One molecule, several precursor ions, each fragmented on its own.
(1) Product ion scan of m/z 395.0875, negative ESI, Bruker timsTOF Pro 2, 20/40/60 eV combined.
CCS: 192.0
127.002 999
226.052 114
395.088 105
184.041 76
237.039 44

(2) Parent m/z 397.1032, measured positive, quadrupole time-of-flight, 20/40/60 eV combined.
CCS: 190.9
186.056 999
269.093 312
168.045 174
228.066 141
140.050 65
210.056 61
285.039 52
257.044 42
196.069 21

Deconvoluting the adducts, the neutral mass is 396.0948 from 395.0875 as [M-H]-, 396.0959 from 397.1032 as [M+H]+.
1. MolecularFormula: C21H17FN2O3S
2. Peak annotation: from the [M+H]+ precursor, 285.039 C16H10FO2S+, 269.093 C15H13N2O3+, 257.044 C15H10FOS+, 140.050 C10H6N+
3. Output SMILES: Cc1noc(C)c1NC(=O)c1oc2ccccc2c1CSc1ccccc1F
4. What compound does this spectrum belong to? N-(3,5-dimethyl-1,2-oxazol-4-yl)-3-{[(2-fluorophenyl)sulfanyl]methyl}-1-benzofuran-2-carboxamide
